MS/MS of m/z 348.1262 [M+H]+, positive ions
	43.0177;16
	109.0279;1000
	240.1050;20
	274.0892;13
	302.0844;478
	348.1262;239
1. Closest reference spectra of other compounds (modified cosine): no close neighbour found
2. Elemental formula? C18H21NO4S
3. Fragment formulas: 302.0844 C16H16NO3S+, 109.0279 C6H5O2+
4. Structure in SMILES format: CCOC(=O)c1c(NC(=O)c2ccoc2C)sc2c1CCCCC2
5. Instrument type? Orbitrap ID-X
6. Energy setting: merged NCE 20/30/60
